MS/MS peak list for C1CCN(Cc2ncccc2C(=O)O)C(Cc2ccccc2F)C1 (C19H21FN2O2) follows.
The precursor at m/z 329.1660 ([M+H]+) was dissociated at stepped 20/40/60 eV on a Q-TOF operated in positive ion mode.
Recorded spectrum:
SHORT (<5%): m/z 192.1188 133.0450 120.0450 115.0547 108.0450 92.0501 80.0502
MEDIUM (5-30%): m/z 285.1769 206.1344 147.0567 136.0399 135.0603 124.0399 109.0454 84.0816
TALL (>30%): m/z 329.1679
